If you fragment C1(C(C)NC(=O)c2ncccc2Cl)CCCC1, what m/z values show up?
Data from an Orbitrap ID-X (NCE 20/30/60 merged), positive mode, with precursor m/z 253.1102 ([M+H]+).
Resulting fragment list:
**large (>30%)** 157.016, 130.005, 55.054
**medium (5-30%)** 97.101, 253.111
**small (<5%)** 111.995, 139.990
